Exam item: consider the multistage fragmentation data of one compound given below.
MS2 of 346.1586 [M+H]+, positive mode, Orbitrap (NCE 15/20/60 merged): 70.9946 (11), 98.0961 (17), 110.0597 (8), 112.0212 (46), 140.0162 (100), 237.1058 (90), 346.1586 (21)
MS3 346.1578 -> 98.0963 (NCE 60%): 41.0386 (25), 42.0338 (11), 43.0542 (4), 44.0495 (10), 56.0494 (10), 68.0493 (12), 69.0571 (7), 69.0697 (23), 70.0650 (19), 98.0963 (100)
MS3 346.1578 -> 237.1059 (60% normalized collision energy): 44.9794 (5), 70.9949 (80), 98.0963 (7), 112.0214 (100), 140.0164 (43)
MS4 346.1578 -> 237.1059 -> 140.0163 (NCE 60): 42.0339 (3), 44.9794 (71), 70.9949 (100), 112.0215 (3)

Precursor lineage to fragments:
C18H24N3O2S+ -(C12H12N2O2S)-> C6H12N+
C18H24N3O2S+ -(C6H7NO)-> C12H17N2OS+ -(C6H11N)-> C6H6NOS+
Which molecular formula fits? C18H23N3O2S
Write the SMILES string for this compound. Cc1nc(C)c(C(=O)N2CCC(COc3ncccc3C)CC2)s1
